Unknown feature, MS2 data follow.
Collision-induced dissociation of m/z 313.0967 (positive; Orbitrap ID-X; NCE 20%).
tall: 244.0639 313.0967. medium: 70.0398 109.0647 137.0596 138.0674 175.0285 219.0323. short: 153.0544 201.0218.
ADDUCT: [M+H]+
NEUTRAL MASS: 312.0892
PRECURSOR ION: C12H17N4O4S+
FRAGMENTS: 244.0639 C10H14NO4S+, 137.0596 C8H9O2+, 109.0647 C7H9O+
FORMULA: C12H16N4O4S
SMILES: COc1ccc(S(=O)(=O)NCCn2cncn2)cc1OC
